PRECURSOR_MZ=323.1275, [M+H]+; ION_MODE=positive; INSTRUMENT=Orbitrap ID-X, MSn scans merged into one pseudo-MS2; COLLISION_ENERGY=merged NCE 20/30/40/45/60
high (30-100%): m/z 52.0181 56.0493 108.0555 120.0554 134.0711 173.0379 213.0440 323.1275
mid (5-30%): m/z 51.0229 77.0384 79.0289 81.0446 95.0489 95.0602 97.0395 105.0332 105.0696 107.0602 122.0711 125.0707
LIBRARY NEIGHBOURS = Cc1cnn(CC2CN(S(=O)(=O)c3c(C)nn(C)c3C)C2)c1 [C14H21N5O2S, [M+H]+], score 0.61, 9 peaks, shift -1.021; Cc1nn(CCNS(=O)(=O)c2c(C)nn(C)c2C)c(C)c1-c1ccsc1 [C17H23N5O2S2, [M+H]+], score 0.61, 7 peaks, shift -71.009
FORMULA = C13H18N6O2S
FRAGMENTS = 213.0440 C7H9N4O2S+; 134.0711 C7H8N3+; 120.0554 C6H6N3+; 108.0555 C5H6N3+; 56.0493 C3H6N+
SMILES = Cc1nn(C)c(C)c1S(=O)(=O)NC1CN(c2cnccn2)C1
